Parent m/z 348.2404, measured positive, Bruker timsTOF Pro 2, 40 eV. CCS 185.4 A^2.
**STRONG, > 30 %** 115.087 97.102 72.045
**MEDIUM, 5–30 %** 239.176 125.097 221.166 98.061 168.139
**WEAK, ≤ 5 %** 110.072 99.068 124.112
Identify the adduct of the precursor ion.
[M+H]+
Mass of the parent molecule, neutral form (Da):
347.2321
Assigned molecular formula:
C18H29N5O2
Annotated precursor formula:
C18H30N5O2+
Write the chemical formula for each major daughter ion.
239.176 C13H23N2O2+, 125.097 C8H13O+, 115.087 C5H11N2O+, 97.102 C7H13+, 72.045 C3H6NO+
SMILES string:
CC(NC(=O)CC1CCCCC1)C(=O)NCCn1cnnc1C1CC1
